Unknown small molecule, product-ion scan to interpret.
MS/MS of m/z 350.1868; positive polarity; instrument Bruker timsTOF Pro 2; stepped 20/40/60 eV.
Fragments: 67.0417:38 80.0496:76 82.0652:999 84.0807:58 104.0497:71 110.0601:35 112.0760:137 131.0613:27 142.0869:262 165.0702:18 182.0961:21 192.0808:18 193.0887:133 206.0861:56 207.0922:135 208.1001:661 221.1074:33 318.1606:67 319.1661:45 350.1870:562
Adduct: [M+H]+
Neutral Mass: 349.1790
Precursor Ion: C21H24N3O2+
Fragments: 208.1001 C14H12N2+; 142.0869 C7H12NO2+; 82.0652 C5H8N+
Formula: C21H23N3O2
Groups: amide, benzene ring, indole, piperidine
Smiles: CON1CCC(C(=O)Nc2c(-c3ccccc3)[nH]c3ccccc23)CC1
